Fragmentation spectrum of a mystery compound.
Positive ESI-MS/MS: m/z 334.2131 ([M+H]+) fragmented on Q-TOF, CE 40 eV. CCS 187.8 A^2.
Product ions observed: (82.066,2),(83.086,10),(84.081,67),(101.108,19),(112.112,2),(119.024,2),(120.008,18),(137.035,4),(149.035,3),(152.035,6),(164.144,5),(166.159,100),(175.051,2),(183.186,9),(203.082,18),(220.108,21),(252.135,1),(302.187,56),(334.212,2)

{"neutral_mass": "333.2052", "diagnostic_ions": "84.081 = tetrahydropyridinium (piperidine type)", "formula": "C18H27N3O3", "smiles": "COC(=O)c1ccc(C(=O)NC2CCN(C3CCCCC3)CC2)[nH]1"}
